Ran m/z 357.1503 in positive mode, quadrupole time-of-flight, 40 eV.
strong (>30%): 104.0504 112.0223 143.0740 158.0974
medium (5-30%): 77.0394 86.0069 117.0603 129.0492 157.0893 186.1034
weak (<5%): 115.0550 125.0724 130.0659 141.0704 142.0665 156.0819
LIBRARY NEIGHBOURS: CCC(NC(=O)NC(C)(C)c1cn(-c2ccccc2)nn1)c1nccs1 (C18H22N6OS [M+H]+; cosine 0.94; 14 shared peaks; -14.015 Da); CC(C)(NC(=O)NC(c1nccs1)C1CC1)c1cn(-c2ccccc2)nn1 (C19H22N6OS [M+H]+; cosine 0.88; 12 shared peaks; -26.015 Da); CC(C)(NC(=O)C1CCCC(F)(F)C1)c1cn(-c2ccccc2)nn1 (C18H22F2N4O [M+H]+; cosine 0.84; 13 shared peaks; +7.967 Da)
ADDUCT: [M+H]+
FORMULA: C17H20N6OS
SMILES: CC(NC(=O)NC(C)(C)c1cn(-c2ccccc2)nn1)c1nccs1
